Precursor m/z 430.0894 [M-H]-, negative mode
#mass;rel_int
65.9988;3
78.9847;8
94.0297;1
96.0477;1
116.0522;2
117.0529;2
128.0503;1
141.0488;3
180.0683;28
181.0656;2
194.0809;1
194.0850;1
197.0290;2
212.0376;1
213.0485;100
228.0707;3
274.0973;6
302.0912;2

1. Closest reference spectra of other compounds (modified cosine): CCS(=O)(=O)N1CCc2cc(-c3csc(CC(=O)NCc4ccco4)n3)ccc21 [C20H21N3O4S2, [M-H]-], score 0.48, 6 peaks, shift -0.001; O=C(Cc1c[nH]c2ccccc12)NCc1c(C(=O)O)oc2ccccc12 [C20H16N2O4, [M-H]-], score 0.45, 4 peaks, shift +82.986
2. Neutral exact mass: 431.0973
3. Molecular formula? C20H21N3O4S2
4. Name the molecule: N-[(furan-2-yl)methyl]-2-[4-(1-methanesulfonyl-2-methyl-2,3-dihydro-1H-indol-5-yl)-1,3-thiazol-2-yl]acetamide
5. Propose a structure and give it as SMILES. c1sc(CC(=O)NCc2ccco2)nc1-c1ccc2c(c1)CC(C)N2S(C)(=O)=O
6. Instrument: Bruker timsTOF Pro 2
7. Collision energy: 60 eV
8. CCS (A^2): 206.1
